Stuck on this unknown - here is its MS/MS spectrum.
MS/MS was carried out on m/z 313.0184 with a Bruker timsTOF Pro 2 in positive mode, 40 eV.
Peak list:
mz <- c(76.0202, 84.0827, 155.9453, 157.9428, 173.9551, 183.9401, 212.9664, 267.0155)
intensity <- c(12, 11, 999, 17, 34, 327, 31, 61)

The [M+H]+ assignment implies a neutral mass of 313.0184 - 1.0073 = 312.0111 Da.
Allowing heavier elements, C12H13BrN2O3 fits at +0.5 ppm (RDBE 7).
Sub-formulas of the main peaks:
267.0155 C11H12BrN2O+, loss of formic acid (or H2O + CO) (CH2O2)
212.9664 C7H6BrN2O+, loss of C5H8O2
183.9401 C6H3BrNO+, loss of C6H11NO2
155.9453 C5H3BrN+, loss of C7H11NO3
Fragment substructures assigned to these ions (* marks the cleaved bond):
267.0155 *C1CCN(C(=O)c2ccc(Br)cn2)CC1
183.9401 *C(=O)c1ccc(Br)cn1
155.9453 *c1ccc(Br)cn1
Best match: O=C(O)C1CCN(C(=O)c2ccc(Br)cn2)CC1 [C12H13BrN2O3]
